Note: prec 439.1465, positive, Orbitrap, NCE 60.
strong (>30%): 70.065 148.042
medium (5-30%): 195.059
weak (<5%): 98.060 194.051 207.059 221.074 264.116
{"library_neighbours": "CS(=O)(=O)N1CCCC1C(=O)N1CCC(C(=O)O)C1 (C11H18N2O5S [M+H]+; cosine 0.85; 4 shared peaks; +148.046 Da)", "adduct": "[M+H]+", "neutral_mass": "438.1395", "formula": "C19H26N4O4S2", "precursor_ion": "C19H27N4O4S2+", "fragments": "264.116 C13H18N3OS+; 207.059 C10H11N2OS+; 195.059 C9H11N2OS+; 148.042 C5H10NO2S+; 70.065 C4H8N+", "groups": "amide; methoxy; sulfonamide; benzene ring; piperazine; pyrrolidine; thiazole", "smiles": "Cc1ccc(OC)c2nc(N3CCN(C(=O)C4CCCN4S(C)(=O)=O)CC3)sc12"}
